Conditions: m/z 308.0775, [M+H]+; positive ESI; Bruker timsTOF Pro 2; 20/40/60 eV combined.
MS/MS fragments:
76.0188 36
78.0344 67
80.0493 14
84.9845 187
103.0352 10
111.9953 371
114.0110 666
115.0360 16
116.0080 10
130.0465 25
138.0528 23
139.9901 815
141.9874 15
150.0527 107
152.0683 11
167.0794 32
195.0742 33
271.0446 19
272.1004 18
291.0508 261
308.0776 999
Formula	C12H13ClF3N3O
Smiles	NC1CCC(C(F)(F)F)N(C(=O)c2ccncc2Cl)C1
